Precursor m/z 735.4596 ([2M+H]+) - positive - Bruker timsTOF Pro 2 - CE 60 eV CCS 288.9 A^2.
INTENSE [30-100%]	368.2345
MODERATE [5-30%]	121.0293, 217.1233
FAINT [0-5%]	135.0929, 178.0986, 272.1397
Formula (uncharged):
C22H29N3O2
List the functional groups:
amide; benzene ring; pyrrolidine; pyrazole
Translate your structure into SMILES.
Cn1cc(C2CCN(C(=O)c3ccc(OCC4CCCCC4)cc3)C2)cn1
